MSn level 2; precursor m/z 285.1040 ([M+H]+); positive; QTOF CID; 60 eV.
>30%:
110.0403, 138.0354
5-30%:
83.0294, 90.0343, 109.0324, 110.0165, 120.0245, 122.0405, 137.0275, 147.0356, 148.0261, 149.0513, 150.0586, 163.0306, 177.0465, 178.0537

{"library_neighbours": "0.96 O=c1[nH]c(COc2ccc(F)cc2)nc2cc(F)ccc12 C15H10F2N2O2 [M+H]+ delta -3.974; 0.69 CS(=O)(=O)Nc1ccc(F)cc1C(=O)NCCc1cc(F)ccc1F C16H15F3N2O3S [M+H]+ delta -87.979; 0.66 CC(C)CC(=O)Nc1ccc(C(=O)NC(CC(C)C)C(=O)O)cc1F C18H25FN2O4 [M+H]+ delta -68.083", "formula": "C16H13FN2O2", "precursor_ion": "C16H14FN2O2+", "fragments": "178.0537 C9H7FN2O+, 177.0465 C9H6FN2O+, 163.0306 C8H4FN2O+, 150.0586 C8H7FN2+, 149.0513 C8H6FN2+, 147.0356 C8H4FN2+", "smiles": "Cc1ccccc1OCc1nc2cc(F)ccc2c(=O)[nH]1"}
